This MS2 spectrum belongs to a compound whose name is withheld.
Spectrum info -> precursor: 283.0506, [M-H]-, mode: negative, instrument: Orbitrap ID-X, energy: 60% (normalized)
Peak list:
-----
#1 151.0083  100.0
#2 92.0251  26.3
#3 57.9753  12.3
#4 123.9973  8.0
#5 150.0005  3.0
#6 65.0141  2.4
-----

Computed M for [M-H]-: 283.0506 + 1.0073 = 284.0579
Elemental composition C10H12N4O4S (-0.2 ppm, RDBE 7), picked from 25 formulas within 5 ppm.
Interpreting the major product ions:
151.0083 C5H3N4S-, loss of an anhydropentose (C5H8O4)
150.0005 C5H2N4S-, loss of C5H9O4
Annotation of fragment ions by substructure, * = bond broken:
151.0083 *n1cnc2c(=S)nc[nH]c21
150.0005 *n1cnc2c(=S)nc[nH]c21
Name: (2R,3S,4R,5R)-2-(hydroxymethyl)-5-(6-sulfanylpurin-9-yl)oxolane-3,4-diol; Formula: C10H12N4O4S; SMILES: OCC1OC(n2cnc3c(=S)nc[nH]c32)C(O)C1O
